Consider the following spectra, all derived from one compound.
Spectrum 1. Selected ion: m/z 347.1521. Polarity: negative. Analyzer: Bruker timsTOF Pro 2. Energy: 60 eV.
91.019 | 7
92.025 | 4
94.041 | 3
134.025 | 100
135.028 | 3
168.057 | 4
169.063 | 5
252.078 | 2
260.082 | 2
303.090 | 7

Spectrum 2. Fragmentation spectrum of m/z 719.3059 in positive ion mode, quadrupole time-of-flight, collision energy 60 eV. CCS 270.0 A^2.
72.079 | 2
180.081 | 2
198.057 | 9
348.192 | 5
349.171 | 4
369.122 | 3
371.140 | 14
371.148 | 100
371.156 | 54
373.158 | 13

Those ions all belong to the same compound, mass 348.1594 from 347.1521 as [M-H]-, 348.1583 from 719.3059 as [2M+Na]+.
Q: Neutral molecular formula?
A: C20H20N4O2
Q: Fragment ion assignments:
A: from the [M-H]- precursor, 303.090 C17H11N4O2-; 168.057 C10H6N3-; 134.025 C7H4NO2-; 92.025 C4H2N3-; 91.019 C6H3O-
Q: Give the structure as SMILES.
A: CC(C)Oc1cccc(NC(=O)c2cccc(Nc3ncccn3)c2)c1
